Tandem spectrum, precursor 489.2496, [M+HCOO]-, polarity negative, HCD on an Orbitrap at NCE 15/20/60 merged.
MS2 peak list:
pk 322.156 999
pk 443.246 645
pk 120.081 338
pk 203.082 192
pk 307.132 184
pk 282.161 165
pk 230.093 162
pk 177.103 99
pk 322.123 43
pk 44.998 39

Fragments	443.246 C27H31N4O2-, 322.156 C19H20N3O2-, 282.161 C17H20N3O-, 203.082 C11H11N2O2-, 120.081 C8H10N-
Formula	C27H32N4O2
Smiles	Cc1ccc(NC(=O)Cn2c(C(C)C)nc3c(c2=O)CN(Cc2ccccc2)CC3)cc1C
